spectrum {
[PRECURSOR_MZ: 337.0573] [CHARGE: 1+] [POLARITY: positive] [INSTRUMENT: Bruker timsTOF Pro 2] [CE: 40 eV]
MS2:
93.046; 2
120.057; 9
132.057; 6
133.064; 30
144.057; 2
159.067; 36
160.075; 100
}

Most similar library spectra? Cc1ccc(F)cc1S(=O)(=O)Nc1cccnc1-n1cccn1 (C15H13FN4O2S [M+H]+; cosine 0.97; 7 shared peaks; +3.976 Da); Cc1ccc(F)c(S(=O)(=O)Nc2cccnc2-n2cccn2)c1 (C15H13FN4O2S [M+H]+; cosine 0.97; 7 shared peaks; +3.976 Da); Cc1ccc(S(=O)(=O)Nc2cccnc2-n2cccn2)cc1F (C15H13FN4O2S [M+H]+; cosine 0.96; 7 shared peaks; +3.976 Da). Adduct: [M+H]+. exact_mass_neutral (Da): 336.0493. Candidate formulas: C14H10F2N4O2S (+2.3 ppm), C8H12F4N4O4S (-4.5 ppm), C11H16F4O3S2 (+6.9 ppm), C11H12Cl2F2N6 (+9.4 ppm); 112 CHNOPSFCl formulas within 10 ppm. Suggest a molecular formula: C14H10F2N4O2S. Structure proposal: O=S(=O)(Nc1cccnc1-n1cccn1)c1cc(F)cc(F)c1.
